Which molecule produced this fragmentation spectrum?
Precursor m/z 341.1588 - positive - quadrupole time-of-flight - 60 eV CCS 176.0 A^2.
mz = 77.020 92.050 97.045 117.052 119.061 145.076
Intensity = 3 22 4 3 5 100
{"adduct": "[M+H]+", "formula": "C16H19F3N4O", "groups": "urea; benzene ring; piperidine; imidazole; trifluoromethyl", "smiles": "CC(NC(=O)N1CCCC(C(F)(F)F)C1)c1nc2ccccc2[nH]1"}
